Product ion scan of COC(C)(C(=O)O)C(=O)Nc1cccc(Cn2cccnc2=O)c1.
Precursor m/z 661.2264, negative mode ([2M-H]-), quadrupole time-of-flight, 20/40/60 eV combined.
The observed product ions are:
95.024 39 C4H3N2O-
200.083 25 C11H10N3O-
270.089 6 C14H12N3O3-
286.119 100 C15H16N3O3-
330.109 49 C16H16N3O5-
